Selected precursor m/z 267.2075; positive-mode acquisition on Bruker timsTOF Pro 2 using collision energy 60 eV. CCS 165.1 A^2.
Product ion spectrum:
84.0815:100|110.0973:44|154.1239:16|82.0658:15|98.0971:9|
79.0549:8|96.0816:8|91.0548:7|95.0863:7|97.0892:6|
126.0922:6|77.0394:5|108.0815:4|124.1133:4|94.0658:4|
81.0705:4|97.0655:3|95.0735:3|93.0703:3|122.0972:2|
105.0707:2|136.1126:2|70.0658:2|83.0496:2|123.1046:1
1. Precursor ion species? [M+H]+
2. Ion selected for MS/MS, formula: C15H27N2O2+
3. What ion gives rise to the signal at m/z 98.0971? C6H12N+
4. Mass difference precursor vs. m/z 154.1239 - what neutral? C6H11NO
5. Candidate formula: C15H26N2O2
6. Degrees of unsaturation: 4
7. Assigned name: 2-{octahydro-1H-pyrano[4,3-b]pyridin-1-yl}-1-(piperidin-1-yl)ethan-1-one
8. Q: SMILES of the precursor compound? O=C(CN1CCCC2COCCC21)N1CCCCC1
